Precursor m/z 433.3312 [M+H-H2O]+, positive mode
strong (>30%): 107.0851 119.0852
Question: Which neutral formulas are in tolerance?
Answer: C27H46O5 (-0.1 ppm), C20H46N6O3S (-1.6 ppm), C25H51FOS2 (-4.5 ppm); 15 CHNOPSFCl formulas within 5 ppm
Question: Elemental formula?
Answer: C27H46O5
Question: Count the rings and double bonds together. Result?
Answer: 5
Question: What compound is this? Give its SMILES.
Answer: CCC1C(O)C2C(CC(O)C3(C)C(C(C)CC(C)C(=O)O)CCC23)C2(C)CCC(O)CC12
Question: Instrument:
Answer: Orbitrap ID-X
Question: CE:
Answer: NCE 60
